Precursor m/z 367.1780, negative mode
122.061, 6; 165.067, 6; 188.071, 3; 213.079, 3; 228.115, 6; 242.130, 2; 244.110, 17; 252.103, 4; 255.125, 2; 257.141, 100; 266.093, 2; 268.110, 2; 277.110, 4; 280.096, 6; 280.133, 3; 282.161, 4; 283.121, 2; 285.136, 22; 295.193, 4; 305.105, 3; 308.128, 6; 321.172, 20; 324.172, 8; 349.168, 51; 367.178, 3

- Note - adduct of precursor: [M-H]-
- What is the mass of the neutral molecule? 368.1848
- Formula: C20H24N4O3
- SMILES: NC(=O)c1ccc(NC(=O)c2coc(CC3CC3)n2)cc1N1CCCCC1
- Identified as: N-[4-carbamoyl-3-(piperidin-1-yl)phenyl]-2-(cyclopropylmethyl)-1,3-oxazole-4-carboxamide
- Which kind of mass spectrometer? Bruker timsTOF Pro 2
- Which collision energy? 40 eV
- CCS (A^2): 203.2
